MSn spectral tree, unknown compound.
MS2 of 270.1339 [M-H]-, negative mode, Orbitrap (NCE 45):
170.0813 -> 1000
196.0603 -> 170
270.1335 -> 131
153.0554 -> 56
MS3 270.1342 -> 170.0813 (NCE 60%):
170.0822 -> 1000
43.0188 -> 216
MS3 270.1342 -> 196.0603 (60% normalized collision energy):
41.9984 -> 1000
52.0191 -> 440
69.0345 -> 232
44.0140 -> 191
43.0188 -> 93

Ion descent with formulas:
C13H20NO5- -(C5H8O2)-> C8H12NO3-
C13H20NO5- -(C4H10O)-> C9H10NO4-
{"formula": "C13H21NO5", "smiles": "CC(C)(C)OC(=O)N1C2CCC(C(O)C2)C1C(=O)O"}
